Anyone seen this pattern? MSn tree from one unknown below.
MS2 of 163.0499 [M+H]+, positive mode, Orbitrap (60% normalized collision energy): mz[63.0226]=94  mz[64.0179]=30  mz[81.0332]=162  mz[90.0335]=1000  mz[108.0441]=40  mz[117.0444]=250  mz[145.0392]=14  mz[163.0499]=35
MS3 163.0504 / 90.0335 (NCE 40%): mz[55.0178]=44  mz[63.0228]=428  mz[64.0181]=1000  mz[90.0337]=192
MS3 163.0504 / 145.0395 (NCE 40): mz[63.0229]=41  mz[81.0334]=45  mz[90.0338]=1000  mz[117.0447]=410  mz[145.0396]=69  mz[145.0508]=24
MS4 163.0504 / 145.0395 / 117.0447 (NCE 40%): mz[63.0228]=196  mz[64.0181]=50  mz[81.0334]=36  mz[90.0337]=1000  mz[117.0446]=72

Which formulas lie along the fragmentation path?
C8H7N2O2+, minus H2O gives C8H5N2O+, minus CO gives C7H5N2+
Molecular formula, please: C8H6N2O2
What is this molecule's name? 1H-Indazole-7-carboxylic acid
Tentative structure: O=C(O)c1cccc2cn[nH]c12
